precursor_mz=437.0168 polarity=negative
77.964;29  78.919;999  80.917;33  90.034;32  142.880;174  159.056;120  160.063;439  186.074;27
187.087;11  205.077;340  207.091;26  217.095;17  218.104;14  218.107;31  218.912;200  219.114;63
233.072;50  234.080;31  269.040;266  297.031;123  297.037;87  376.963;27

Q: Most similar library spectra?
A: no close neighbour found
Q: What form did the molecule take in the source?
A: [M-H]-
Q: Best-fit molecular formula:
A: C18H19BrN2O4S
Q: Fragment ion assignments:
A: 219.114 C12H15N2O2-; 218.912 C6H4BrO2S-; 218.107 C12H14N2O2-; 159.056 C9H7N2O-; 90.034 C6H4N-; 78.919 Br-
Q: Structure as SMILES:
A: O(C)CCN1C(=O)CCc2cc(NS(=O)(=O)c3ccccc3Br)ccc21
Q: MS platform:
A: Bruker timsTOF Pro 2
Q: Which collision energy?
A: 60 eV
Q: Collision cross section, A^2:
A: 193.9
